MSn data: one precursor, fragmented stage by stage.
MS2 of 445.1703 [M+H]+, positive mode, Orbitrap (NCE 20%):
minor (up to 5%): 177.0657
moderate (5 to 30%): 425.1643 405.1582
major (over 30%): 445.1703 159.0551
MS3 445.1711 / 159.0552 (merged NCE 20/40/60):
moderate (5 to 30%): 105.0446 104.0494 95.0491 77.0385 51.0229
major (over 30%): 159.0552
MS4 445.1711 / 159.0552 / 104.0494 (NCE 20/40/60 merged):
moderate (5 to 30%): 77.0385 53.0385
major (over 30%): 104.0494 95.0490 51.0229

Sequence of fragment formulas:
C20H20F3N8O+, minus C11H13F3N6 gives C9H7N2O+, minus C2HNO gives C7H6N+
FORMULA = C20H19F3N8O
SMILES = c1cc2nnc(C(F)(F)F)n2nc1N1CCCN(C(=O)c2nn(C)c3ccccc23)CC1
